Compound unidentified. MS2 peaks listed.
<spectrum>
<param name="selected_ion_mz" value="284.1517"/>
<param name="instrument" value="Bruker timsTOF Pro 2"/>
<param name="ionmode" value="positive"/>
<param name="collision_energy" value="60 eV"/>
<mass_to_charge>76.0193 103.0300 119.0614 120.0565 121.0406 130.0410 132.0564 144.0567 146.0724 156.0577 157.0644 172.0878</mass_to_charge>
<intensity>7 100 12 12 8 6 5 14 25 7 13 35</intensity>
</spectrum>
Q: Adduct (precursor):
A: [M+H]+
Q: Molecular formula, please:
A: C15H17N5O
Q: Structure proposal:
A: Cc1cc(CN2CCN(c3ccc(C#N)cn3)CC2)no1
